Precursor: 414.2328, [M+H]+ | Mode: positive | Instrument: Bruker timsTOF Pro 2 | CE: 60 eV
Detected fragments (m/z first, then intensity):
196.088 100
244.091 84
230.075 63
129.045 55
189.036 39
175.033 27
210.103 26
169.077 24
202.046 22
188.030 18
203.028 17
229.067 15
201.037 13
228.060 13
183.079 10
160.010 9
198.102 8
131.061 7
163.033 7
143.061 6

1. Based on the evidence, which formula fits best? C22H31N5OS
2. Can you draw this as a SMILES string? C(C)N(CC)C1CCN(C(=O)CSc2nc3ccccc3nc2N2CCCC2)C1
